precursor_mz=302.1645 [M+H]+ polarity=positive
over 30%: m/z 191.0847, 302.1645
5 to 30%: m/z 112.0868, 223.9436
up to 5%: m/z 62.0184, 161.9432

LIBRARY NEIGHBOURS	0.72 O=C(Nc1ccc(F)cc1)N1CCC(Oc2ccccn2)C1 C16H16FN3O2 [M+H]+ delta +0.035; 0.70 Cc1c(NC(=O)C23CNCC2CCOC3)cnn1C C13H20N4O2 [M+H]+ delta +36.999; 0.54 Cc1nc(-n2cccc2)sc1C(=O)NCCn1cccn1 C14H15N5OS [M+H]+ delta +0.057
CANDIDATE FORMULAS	C12H23N5O2S (-0.1 ppm), C10H25FN3O4P (+1.8 ppm), C7H24ClN9S (+2.8 ppm); 10 CHNOPSFCl formulas within 5 ppm
FORMULA	C12H23N5O2S
SMILES	CCn1c(C)nnc1CN1CCCCC1CS(N)(=O)=O
INSTRUMENT	Orbitrap ID-X
COLLISION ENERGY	NCE 20%
